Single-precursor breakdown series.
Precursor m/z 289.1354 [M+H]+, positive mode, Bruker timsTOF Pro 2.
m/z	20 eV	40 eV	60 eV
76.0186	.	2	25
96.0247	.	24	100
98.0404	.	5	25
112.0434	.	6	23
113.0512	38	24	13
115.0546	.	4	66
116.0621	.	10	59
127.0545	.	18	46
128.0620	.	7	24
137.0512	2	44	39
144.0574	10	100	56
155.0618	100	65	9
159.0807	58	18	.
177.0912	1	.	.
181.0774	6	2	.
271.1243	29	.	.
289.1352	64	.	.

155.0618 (C7H8FN2O+) rules the low-energy spectrum, and 96.0247 (C5H3FN+) rules the high-energy one.
Q: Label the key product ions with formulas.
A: 271.1243 C16H16FN2O+; 159.0807 C11H11O+; 155.0618 C7H8FN2O+; 144.0574 C10H8O+; 137.0512 C7H6FN2+; 128.0620 C10H8+; 127.0545 C10H7+; 116.0621 C9H8+
Q: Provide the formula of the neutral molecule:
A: C16H17FN2O2
Q: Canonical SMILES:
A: OC1CC(c2cccc(OC)c2)N(c2ncccc2F)C1
Q: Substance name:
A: 1-(3-fluoropyridin-2-yl)-5-(3-methoxyphenyl)pyrrolidin-3-ol
